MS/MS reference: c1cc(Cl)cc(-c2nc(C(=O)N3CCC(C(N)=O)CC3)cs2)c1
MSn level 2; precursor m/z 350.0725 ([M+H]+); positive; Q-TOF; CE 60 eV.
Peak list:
```
mz=84.9752; abundance=43,
mz=111.0004; abundance=65; ion=C4H3N2S+,
mz=122.9997; abundance=32,
mz=142.9725; abundance=21,
mz=150.0113; abundance=336,
mz=154.9716; abundance=40,
mz=158.0072; abundance=42; ion=C9H4NS+,
mz=159.0143; abundance=256; ion=C9H5NS+,
mz=162.0114; abundance=84; ion=C7H4N3S+,
mz=166.9726; abundance=70,
mz=193.9831; abundance=999; ion=C9H5ClNS+,
mz=221.9780; abundance=721; ion=C10H5ClNOS+,
mz=239.9883; abundance=22
```
